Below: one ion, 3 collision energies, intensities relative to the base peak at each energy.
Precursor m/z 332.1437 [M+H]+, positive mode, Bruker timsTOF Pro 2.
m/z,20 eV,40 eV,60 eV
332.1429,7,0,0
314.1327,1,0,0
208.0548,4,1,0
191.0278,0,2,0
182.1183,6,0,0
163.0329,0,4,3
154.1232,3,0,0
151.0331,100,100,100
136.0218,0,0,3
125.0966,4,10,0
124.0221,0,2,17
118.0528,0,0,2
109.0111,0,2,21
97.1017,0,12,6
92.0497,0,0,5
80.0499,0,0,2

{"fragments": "151.0331 C7H7N2S+, 97.1017 C7H13+", "formula": "C17H21N3O2S", "smiles": "O=C(CC1CCCCC1)NCC(=O)Nc1nc2ccccc2s1"}
